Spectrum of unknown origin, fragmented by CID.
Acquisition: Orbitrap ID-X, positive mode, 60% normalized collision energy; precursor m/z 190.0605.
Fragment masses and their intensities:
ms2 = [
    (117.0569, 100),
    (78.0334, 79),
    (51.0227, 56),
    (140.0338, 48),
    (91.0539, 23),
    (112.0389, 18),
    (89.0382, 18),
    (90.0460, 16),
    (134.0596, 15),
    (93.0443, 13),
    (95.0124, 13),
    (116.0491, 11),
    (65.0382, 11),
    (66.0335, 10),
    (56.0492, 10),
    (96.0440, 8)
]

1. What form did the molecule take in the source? [M+H]+
2. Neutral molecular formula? C9H7N3O2
3. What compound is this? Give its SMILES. O=C(O)c1ccc(-n2cccn2)nc1
